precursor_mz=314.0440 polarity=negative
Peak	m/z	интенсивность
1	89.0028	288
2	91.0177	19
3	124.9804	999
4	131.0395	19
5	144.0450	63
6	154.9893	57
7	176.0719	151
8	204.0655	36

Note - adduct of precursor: [M-H]-
Monoisotopic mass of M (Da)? 315.0510
Which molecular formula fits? C13H14ClNO6
Top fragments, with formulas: 154.9893 C7H4ClO2-, 124.9804 C6H2ClO-, 89.0028 C6HO-
Predicted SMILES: COCCC(NC(=O)c1cc(Cl)c2c(c1)OCO2)C(=O)O
Which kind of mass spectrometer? Bruker timsTOF Pro 2
Energy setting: 40 eV
CCS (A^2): 176.2
